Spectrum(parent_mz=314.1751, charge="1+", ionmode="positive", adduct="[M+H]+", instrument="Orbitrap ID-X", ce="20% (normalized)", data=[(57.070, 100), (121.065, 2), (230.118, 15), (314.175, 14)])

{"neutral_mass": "313.1678", "formula": "C19H23NO3", "smiles": "CC(C)(C)C(=O)Nc1ccccc1OCCOc1ccccc1", "name": "2,2-dimethyl-N-[2-(2-phenoxyethoxy)phenyl]propanamide"}
